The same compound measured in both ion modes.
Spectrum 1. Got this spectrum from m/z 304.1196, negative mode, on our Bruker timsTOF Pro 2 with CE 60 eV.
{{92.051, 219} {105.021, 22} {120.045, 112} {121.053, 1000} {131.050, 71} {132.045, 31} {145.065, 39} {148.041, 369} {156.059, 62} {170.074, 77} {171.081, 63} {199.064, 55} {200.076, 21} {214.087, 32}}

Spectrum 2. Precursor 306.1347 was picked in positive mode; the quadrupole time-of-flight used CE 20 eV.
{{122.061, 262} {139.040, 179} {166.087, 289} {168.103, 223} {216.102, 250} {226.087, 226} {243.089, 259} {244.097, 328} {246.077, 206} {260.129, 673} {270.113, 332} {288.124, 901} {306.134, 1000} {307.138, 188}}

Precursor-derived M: 305.1269 from 304.1196 as [M-H]-; 305.1274 from 306.1347 as [M+H]+.
Q: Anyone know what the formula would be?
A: C16H19NO5
Q: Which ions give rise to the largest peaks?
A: from the [M-H]- precursor, 148.041 C8H6NO2-; 131.050 C9H7O-; 121.053 C7H7NO-; 120.045 C7H6NO-; 92.051 C6H6N-
Q: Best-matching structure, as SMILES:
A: Cc1cc(NC(=O)C23CC(C(=O)O)(C2)C3)ccc1OCCO
